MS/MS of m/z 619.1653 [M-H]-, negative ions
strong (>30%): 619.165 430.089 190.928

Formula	C29H32O15
Fragments	430.089 C21H18O10-
Class	Flavonoid glycosides
Smiles	CC(=O)OC1C(O)C(C)OC(Oc2c(-c3ccc(O)cc3)oc3cc(OC4OC(C)C(O)C(O)C4O)cc(O)c3c2=O)C1O
Instrument	Orbitrap ID-X
Collision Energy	NCE 20%
